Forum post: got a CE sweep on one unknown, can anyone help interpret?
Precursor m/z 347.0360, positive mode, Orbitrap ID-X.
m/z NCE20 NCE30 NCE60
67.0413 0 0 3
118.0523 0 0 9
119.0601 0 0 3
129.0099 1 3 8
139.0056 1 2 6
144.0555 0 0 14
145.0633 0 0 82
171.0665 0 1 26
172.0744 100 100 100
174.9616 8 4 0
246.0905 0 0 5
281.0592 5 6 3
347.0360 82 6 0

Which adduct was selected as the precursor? [M+H]+. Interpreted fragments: 172.0744 C9H8N4+; 171.0665 C9H7N4+. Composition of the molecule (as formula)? C15H11ClN4O2S. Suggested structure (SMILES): O=S(=O)(Nc1ccc(-c2cncnc2)cn1)c1cccc(Cl)c1.
